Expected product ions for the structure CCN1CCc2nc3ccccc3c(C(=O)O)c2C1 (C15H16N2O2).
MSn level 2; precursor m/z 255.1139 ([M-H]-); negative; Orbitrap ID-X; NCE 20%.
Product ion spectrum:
255.114:213 225.103:999 211.124:253 211.051:54 197.108:263 186.056:75 184.076:44 183.092:75 183.068:56 170.061:128 158.060:59 154.066:318 144.045:44
